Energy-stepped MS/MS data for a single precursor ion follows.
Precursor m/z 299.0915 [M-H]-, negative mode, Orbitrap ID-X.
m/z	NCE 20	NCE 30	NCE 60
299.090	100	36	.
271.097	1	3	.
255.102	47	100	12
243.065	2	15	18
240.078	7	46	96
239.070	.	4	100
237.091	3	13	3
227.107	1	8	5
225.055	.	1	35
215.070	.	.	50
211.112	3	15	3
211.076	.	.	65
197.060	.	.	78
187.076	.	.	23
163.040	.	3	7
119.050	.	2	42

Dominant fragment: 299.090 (C17H15O5-) at low energy, 239.070 (C15H11O3-) at high energy.
1. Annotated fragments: 255.102 C16H15O3-; 243.065 C14H11O4-; 240.078 C15H12O3-; 239.070 C15H11O3-; 237.091 C16H13O2-; 225.055 C14H9O3-; 211.112 C15H15O-; 211.076 C14H11O2-
2. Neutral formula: C17H16O5
3. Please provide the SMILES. Cc1cc(O)c(C)c2c1Oc1c(C)c(O)cc(C)c1C(=O)O2
